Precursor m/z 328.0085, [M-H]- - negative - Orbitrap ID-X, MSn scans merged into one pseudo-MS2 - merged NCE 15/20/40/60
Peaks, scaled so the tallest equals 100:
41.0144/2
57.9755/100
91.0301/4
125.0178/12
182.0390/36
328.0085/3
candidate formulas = C13H13Cl2N3OS (+0.4 ppm), C10H8ClN5O6 (-1.6 ppm), C7H14ClF2NO7S (+3.1 ppm), C10H11Cl2F2N3O3 (+3.7 ppm), C7H8F5NO8 (-3.7 ppm); 45 CHNOPSFCl formulas within 5 ppm
formula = C13H13Cl2N3OS
rdbe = 8
smiles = C(=O)(NC)C1=C(C)NC(=S)NC1c1ccc(Cl)cc1Cl
